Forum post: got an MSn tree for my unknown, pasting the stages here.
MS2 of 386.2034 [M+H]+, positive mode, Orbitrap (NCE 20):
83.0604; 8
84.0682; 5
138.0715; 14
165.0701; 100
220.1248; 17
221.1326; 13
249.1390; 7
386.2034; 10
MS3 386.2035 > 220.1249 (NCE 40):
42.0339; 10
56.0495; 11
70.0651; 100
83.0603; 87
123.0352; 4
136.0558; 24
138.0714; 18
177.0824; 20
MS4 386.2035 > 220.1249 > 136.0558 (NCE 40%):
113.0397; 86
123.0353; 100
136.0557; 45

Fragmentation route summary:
C25H25FN3+ -(C13H10)-> C12H15FN3+ -(C4H8N2)-> C8H7FN+
Formula: C25H24FN3
Compound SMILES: CC(=NN1CCN(C2c3ccccc3-c3ccccc32)CC1)c1ccc(F)cc1
